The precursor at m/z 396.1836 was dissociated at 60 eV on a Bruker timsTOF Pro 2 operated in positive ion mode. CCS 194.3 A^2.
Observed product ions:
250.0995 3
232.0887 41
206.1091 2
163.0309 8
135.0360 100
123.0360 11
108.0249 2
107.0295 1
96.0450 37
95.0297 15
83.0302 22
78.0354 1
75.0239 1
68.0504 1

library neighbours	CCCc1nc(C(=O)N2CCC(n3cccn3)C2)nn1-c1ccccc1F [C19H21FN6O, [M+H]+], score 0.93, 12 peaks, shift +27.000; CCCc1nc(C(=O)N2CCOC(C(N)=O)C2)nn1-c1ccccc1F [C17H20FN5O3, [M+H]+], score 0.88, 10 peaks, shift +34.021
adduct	[M+H]+
candidate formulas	C13H24ClF2N9O (+0.7 ppm), C21H22FN5O2 (+1.4 ppm), C24H21N5O (+4.3 ppm), C17H28ClF2N3O3 (-6.1 ppm); 86 CHNOPSFCl formulas within 10 ppm
formula	C21H22FN5O2
fragments	232.0887 C12H11FN3O+, 95.0297 C6H4F+
groups	amide, benzene ring, pyridine, pyrrolidine, aryl fluoride
smiles	CCCc1nc(C(=O)N2CCC(Oc3cccnc3)C2)nn1-c1ccccc1F
